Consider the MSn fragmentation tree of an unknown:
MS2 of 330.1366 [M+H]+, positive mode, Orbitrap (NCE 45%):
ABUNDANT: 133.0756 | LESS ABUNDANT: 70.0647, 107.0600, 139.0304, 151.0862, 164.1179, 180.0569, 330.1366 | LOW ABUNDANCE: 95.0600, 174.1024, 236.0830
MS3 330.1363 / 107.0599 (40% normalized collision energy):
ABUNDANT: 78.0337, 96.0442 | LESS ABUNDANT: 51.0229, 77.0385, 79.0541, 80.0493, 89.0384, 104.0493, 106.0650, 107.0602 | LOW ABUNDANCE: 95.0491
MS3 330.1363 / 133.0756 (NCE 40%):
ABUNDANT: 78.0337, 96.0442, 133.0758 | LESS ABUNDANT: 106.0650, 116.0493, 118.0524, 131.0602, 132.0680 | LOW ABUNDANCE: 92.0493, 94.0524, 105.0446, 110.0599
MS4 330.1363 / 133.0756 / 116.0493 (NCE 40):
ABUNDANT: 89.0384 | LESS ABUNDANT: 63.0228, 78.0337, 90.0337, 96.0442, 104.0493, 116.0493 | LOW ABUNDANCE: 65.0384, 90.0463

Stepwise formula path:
C18H21ClN3O+, minus C12H14ClNO gives C6H7N2+
C18H21ClN3O+, minus C10H12ClNO gives C8H9N2+, minus H3N gives C8H6N+
- State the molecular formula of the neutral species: C18H20ClN3O
- Top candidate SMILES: CN(C(=O)CCc1cccc(Cl)c1)C1CN(c2ccccn2)C1
